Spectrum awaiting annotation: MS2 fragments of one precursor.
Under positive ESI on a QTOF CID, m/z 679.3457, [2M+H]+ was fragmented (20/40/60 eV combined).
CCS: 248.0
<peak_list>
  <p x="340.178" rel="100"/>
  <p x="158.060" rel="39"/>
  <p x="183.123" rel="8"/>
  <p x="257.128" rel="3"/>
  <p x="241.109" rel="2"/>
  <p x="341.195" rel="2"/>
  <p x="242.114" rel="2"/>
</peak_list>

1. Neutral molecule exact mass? 339.1695
2. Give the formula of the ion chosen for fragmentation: C36H43N10O4+
3. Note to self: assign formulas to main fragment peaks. 340.178 C18H22N5O2+; 183.123 C8H15N4O+; 158.060 C10H8NO+
4. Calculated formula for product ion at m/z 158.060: C10H8NO+
5. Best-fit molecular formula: C18H21N5O2
6. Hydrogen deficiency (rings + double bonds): 11
7. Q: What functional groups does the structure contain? amide; methoxy; benzene ring; indole; pyrrolidine
8. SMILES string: c12cc(C)ccc1cc(C(=O)N1CC(OC)CC1c1nncn1C)[nH]2
9. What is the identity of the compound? 2-[(2S,4R)-4-methoxy-2-(4-methyl-4H-1,2,4-triazol-3-yl)pyrrolidine-1-carbonyl]-6-methyl-1H-indole
